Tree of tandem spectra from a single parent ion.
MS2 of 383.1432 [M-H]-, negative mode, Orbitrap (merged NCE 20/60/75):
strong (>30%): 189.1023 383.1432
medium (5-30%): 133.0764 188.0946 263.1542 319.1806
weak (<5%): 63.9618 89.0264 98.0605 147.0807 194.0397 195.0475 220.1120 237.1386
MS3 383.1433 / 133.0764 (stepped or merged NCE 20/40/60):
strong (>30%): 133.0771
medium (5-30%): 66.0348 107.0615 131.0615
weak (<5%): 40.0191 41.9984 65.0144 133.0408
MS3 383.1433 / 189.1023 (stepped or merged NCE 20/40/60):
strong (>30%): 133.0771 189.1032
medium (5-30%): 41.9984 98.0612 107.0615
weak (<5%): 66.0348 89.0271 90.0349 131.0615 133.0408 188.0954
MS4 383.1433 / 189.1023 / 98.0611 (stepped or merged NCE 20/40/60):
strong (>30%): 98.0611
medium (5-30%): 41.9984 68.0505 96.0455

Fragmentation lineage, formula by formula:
C21H23N2O3S-, minus C13H14O3S gives C8H9N2-
C21H23N2O3S-, minus C10H10O2S gives C11H13N2O-, minus C6H5N gives C5H8NO-
{"formula": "C21H24N2O3S", "smiles": "O=C1CCCCN1c1cccc(NS(=O)(=O)c2ccc3c(c2)CCCC3)c1"}
